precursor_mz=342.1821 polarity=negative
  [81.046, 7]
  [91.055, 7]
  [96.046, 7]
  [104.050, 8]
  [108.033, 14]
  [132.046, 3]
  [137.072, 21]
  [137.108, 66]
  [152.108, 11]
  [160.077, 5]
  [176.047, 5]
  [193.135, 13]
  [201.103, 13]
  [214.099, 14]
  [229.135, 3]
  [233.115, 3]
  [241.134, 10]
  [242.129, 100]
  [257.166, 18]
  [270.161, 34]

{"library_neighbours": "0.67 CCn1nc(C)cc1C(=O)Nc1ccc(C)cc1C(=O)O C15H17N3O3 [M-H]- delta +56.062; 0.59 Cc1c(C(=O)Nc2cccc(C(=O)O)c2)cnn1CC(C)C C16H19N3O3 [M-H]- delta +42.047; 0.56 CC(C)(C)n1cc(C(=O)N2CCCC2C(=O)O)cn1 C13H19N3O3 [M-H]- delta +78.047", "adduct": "[M-H]-", "formula": "C19H25N3O3", "smiles": "Cc1nn(C(C)(C)C)cc1C(=O)N(Cc1ccccc1)C(C)C(=O)O", "name": "2-[N-benzyl-1-(1-tert-butyl-3-methyl-1H-pyrazol-4-yl)formamido]propanoic acid", "instrument": "Bruker timsTOF Pro 2", "collision_energy": "40 eV", "ccs": "191.1"}
